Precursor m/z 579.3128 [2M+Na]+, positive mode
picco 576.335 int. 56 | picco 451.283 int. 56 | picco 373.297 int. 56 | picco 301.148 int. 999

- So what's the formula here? C13H21F3N2O
- Note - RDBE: 3
- Instrument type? Bruker timsTOF Pro 2
- Which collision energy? 20/60 eV combined
- Collision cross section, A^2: 231.9
